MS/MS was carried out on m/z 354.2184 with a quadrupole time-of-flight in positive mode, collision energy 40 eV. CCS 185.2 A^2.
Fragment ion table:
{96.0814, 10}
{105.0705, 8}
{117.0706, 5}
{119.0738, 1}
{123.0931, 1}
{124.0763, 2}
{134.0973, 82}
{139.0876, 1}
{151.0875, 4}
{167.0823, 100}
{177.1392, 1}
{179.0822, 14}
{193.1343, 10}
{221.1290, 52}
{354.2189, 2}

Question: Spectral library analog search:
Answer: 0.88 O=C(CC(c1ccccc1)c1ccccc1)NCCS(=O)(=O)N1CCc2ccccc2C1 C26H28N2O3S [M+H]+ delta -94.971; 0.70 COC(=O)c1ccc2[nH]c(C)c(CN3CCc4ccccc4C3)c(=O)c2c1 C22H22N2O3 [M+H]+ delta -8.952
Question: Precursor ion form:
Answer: [M+H]+
Question: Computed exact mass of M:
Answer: 353.2103
Question: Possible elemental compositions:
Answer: C16H30F3N3S (-0.4 ppm), C21H27N3O2 (+2.3 ppm), C18H31ClF3N (+4.0 ppm), C16H25F2N7 (-8.0 ppm), C18H28F5N (-8.7 ppm); 31 CHNOPSFCl formulas within 10 ppm
Question: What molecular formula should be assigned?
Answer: C21H27N3O2
Question: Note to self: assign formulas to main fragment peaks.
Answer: 221.1290 C12H17N2O2+, 179.0822 C9H11N2O2+, 167.0823 C8H11N2O2+, 134.0973 C9H12N+, 96.0814 C6H10N+
Question: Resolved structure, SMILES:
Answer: c12ccccc1CN(C(C)(C)CN1C(=O)N3CCCC4CC43C1=O)CC2
